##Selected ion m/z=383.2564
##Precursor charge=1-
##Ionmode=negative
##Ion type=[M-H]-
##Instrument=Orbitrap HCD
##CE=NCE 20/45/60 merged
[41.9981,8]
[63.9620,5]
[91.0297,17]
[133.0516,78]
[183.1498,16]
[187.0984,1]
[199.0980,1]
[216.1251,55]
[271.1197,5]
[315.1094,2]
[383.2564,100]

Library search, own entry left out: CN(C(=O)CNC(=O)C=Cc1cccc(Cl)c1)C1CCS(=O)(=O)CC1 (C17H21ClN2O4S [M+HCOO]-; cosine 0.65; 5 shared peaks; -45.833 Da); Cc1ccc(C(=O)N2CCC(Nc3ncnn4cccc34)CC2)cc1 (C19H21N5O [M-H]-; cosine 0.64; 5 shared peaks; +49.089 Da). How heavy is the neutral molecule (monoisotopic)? 384.2638. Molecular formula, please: C21H32N6O. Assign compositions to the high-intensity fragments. 216.1251 C11H14N5-, 183.1498 C10H19N2O-, 133.0516 C6H5N4-, 41.9981 CNO-. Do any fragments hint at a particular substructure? 41.9981 = cyanate. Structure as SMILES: CC(C)CN1CCCC(C(=O)NCC(Nc2ncnn3cccc23)C2CC2)C1. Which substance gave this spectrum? N-[2-cyclopropyl-2-({pyrrolo[2,1-f][1,2,4]triazin-4-yl}amino)ethyl]-1-(2-methylpropyl)piperidine-3-carboxamide.
